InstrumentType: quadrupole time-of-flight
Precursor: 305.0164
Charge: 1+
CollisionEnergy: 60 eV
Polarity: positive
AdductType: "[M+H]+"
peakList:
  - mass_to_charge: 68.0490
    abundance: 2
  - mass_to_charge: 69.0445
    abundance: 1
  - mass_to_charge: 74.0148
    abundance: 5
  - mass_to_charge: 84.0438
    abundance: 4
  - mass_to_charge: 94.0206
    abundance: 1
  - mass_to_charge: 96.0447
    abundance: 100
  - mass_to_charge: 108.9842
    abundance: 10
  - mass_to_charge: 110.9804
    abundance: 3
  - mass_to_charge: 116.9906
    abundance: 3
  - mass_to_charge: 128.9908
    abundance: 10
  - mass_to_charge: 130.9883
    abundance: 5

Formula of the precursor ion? C11H11ClFN2O3S+. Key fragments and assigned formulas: 128.9908 C6H3ClF+; 108.9842 C6H2Cl+; 96.0447 C5H6NO+; 84.0438 C4H6NO+; 74.0148 C6H2+. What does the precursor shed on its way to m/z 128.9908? C5H8N2O3S. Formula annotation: C11H10ClFN2O3S. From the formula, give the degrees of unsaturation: 7. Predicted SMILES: Cc1cnc(CNS(=O)(=O)c2c(F)cccc2Cl)o1.
